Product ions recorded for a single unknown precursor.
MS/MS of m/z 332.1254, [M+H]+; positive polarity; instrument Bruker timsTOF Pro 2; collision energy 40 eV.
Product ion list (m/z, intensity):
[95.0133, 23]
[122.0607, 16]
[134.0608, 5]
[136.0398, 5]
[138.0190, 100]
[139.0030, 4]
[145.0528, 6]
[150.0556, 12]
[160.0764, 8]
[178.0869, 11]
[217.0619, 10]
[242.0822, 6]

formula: C16H17N3O5
smiles: COc1ccc(C2OCCC2NC(=O)c2ccc(C(N)=O)o2)cn1
name: N2-[(2R,3S)-2-(6-methoxypyridin-3-yl)oxolan-3-yl]furan-2,5-dicarboxamide
